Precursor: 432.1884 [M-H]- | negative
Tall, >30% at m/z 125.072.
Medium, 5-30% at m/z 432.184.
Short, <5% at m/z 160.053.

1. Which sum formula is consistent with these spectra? C21H28FN5O2S
2. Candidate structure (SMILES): C1CCOC1Cn1nnnc1SCC(=O)N(Cc1ccc(F)cc1)C1CCCCC1
3. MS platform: Bruker timsTOF Pro 2
4. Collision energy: 20/40/60 eV combined
5. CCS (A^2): 204.6
